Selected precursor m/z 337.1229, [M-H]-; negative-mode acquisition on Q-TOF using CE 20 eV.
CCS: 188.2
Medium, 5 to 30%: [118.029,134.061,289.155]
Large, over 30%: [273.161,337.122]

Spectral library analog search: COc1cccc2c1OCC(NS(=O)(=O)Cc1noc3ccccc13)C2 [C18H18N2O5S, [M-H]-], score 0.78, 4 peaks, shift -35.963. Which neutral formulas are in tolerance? C16H22N2O4S (+0.4 ppm), C13H23FN2O5S (-2.9 ppm), C8H22Cl2F2N8 (-3.2 ppm), C14H19FN6OS (-6.9 ppm); 66 CHNOPSFCl formulas within 10 ppm. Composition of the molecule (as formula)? C16H22N2O4S. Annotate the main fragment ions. 134.061 C8H8NO-; 118.029 C7H4NO-. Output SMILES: O=S(=O)(Cc1noc2ccccc12)NC1CC(C)(C)OC1(C)C. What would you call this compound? 1-(1,2-benzoxazol-3-yl)-N-(2,2,5,5-tetramethyloxolan-3-yl)methanesulfonamide.
